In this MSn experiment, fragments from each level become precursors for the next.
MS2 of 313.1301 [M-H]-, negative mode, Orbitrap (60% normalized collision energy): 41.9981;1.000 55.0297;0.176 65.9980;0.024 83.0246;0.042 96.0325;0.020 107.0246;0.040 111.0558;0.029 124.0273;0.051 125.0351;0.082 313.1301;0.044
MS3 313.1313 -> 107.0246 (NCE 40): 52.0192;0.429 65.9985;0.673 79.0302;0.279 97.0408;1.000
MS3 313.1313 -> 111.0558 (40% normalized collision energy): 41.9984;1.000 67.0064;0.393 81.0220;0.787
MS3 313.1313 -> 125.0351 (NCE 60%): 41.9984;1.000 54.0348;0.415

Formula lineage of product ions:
C16H17N4O3- -(C11H14N2O2)-> C5H3N2O-
C16H17N4O3- -(C11H10N2O2)-> C5H7N2O-
C16H17N4O3- -(C11H12N2O)-> C5H5N2O2-
1. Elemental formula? C16H18N4O3
2. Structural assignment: Cn1c(=O)[nH]cc(C(=O)N2CC(N)C(c3ccccc3)C2)c1=O
